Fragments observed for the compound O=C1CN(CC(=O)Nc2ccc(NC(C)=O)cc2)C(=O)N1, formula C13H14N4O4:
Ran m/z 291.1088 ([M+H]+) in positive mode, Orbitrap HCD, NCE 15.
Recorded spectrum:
mz	Relative intensity
291.109	0.06
273.098	0.02
163.086	0.09
151.086	1.00
141.029	0.03
113.034	0.20
